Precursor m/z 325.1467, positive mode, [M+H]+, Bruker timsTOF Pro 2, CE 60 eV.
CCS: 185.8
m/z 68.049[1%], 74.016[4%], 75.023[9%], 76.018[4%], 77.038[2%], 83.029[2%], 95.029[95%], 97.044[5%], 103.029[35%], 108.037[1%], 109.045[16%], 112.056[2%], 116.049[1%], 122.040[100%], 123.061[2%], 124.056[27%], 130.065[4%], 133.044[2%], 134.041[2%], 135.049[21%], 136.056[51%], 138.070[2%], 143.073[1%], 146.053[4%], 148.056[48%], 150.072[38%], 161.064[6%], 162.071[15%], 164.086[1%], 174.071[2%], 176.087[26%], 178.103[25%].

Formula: C18H17FN4O
Diagnostic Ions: 109.045 = fluorobenzyl
Smiles: N#Cc1ccc(C(=O)NC2CCCN(c3cccc(F)c3)C2)nc1
